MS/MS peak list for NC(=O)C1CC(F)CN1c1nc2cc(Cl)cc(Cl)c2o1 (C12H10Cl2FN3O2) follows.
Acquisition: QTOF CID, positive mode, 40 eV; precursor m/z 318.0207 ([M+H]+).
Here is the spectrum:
Abundant, above 30% of base peak: 252.9934 [C11H7Cl2N2O+], 272.9998 [C11H8Cl2FN2O+] | Less abundant, 5-30%: 160.9560 | Low abundance, below 5%: 132.9608, 218.0242, 225.9828
CCS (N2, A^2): 167.4
